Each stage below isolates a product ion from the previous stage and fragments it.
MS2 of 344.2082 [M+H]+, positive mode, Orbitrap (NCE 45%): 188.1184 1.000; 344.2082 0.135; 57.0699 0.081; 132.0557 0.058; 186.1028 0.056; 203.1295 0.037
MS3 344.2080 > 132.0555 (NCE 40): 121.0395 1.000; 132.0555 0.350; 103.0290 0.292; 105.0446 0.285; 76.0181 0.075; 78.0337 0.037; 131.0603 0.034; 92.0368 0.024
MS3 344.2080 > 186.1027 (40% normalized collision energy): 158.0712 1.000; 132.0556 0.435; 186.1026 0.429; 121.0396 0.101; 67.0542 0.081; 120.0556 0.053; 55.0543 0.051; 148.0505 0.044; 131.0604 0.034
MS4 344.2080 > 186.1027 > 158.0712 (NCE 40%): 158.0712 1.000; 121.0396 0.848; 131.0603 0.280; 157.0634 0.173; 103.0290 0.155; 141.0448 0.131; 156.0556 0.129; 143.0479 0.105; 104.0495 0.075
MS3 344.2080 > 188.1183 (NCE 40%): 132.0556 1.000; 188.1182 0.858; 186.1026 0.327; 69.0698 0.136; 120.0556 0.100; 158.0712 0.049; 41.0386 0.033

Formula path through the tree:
C18H26N5O2+ -(C11H20N2O2)-> C7H6N3+
{"formula": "C18H25N5O2", "smiles": "CC(C)(C)C(=O)NCc1nc(-c2ccc(N3CCCCC3)nc2)no1"}
